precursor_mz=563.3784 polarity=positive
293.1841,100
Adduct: [2M+Na]+
Neutral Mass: 270.1943
Formula: C14H26N2O3
Fragments: 293.1841 C14H26N2NaO3+
Instrument: Bruker timsTOF Pro 2
Collision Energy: 40 eV
Ccs: 243.1
